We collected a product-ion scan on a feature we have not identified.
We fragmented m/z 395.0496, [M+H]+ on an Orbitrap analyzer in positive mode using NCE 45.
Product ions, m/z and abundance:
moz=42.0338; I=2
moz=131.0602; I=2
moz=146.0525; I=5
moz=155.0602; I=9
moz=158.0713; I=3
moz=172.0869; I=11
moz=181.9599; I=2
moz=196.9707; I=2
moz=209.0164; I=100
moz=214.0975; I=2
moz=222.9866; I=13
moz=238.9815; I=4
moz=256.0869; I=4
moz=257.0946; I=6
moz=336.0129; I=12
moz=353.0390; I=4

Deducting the [M+H]+ adduct from the precursor gives 395.0496 - 1.0073 = 394.0423 Da.
The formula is C19H15BrN4O (-1.5 ppm, RDBE 14).
Main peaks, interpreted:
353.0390 C17H14BrN4+, loss of ketene (C2H2O)
336.0129 C17H11BrN3+, loss of C2H5NO
256.0869 C17H10N3+, loss of C2H6BrNO
238.9815 C9H8BrN2O+, loss of C10H8N2
222.9866 C9H8BrN2+, loss of C10H8N2O
172.0869 C10H10N3+, loss of C9H6BrNO
158.0713 C9H8N3+, loss of C10H8BrNO
155.0602 C10H7N2+, loss of C9H9BrN2O
Rough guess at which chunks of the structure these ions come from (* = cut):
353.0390 *N1N=C(c2ccc(Br)cc2)CC1c1ccc2nccnc2c1
336.0129 *N=C(CC(*)c1ccc2nccnc2c1)c1ccc(Br)cc1
238.9815 *C(=NN(*)C(C)=O)c1ccc(Br)cc1
222.9866 *C1CC(c2ccc(Br)cc2)=NN1*
Hence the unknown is CC(=O)N1N=C(c2ccc(Br)cc2)CC1c1ccc2nccnc2c1, corresponding to C19H15BrN4O.
